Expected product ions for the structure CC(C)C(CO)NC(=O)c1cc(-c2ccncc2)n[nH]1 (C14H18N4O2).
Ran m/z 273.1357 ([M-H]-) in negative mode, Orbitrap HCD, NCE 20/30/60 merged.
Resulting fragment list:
40.019	60	C2H2N-
41.998	63	CNO-
65.014	37	C3HN2-
116.050	58
128.071	24	C6H10NO2-
144.056	999	C8H6N3-
273.135	734	C14H17N4O2-
